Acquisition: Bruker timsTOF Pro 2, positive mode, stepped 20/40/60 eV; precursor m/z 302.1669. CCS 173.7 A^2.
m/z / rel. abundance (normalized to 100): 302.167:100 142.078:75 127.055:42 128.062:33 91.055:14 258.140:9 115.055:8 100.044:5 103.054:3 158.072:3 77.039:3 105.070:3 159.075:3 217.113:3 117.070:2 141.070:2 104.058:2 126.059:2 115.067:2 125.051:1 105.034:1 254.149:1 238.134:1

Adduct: [M+H]+
Neutral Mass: 301.1590
Precursor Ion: C17H21FN3O+
Formula: C17H20FN3O
Smiles: C(Nc1ncnc(CC)c1F)C1(c2ccccc2)CC(O)C1
Name: (1s,3s)-3-{[(6-ethyl-5-fluoropyrimidin-4-yl)amino]methyl}-3-phenylcyclobutan-1-ol
